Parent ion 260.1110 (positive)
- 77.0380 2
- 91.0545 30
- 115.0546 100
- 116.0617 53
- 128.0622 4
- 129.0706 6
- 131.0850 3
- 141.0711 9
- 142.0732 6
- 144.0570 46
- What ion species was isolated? [M+H-H2O]+
- State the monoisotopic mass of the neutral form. 277.1136
- Give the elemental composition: C15H19NO2S
- Give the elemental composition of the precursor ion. C15H18NOS+
- Product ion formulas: 144.0570 C10H8O+; 116.0617 C9H8+; 115.0546 C9H7+
- Which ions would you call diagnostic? 91.0545 = benzyl/tropylium; 77.0380 = phenyl
- What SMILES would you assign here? Cc1ccccc1C1CC1C(=O)NC1CCS(=O)C1
- State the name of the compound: 2-(2-methylphenyl)-N-(1-oxo-1lambda4-thiolan-3-yl)cyclopropane-1-carboxamide
- Instrument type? Bruker timsTOF Pro 2
- Which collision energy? 60 eV
- Collision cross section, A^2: 160.1
